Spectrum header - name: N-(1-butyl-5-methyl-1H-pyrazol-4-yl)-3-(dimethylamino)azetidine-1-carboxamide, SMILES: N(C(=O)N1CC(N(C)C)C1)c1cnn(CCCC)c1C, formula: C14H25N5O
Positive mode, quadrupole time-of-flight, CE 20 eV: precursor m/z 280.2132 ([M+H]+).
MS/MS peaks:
strong, above 30% of base peak at m/z 280.214 [C14H26N5O+] 180.114 [C9H14N3O+].
medium, 5-30% at m/z 127.087 [C6H11N2O+] 124.051 [C5H6N3O+] 101.108 [C5H13N2+] 84.081 [C5H10N+].
weak, below 5% at m/z 235.156 [C12H19N4O+].
CCS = 177.4
